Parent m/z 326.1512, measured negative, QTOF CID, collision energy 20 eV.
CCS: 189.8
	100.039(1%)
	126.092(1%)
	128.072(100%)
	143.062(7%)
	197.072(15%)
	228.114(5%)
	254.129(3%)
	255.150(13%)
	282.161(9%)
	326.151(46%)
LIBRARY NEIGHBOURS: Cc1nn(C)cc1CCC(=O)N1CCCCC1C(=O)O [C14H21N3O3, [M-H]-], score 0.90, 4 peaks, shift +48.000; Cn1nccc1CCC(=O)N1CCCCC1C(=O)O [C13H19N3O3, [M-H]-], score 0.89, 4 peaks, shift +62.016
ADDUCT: [M-H]-
NEUTRAL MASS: 327.1583
CANDIDATE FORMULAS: C18H21N3O3 (+0.6 ppm), C13H21F4N3O2 (+4.5 ppm), C11H18FN9O2 (+5.3 ppm), C18H21F4N (-7.8 ppm); 37 CHNOPSFCl formulas within 10 ppm
FORMULA: C18H21N3O3
PRECURSOR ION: C18H20N3O3-
FRAGMENTS: 282.161 C17H20N3O-, 228.114 C13H14N3O-, 197.072 C12H9N2O-, 143.062 C9H7N2-, 128.072 C6H10NO2-
SMILES: O=C(O)CN(C(=O)CCc1cnn(-c2ccccc2)c1)C1CCC1
